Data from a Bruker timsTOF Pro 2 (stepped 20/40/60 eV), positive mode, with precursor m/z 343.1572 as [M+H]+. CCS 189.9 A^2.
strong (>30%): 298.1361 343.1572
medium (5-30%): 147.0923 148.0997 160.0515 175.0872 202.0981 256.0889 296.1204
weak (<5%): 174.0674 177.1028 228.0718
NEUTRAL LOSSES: CH3NO (formamide (or NH3 + CO)) to 298.1361
FORMULA: C18H19FN4O2
SMILES: C1CCCN1c1ccc(C(=O)NC(C(N)=O)c2ccc(F)cc2)cn1
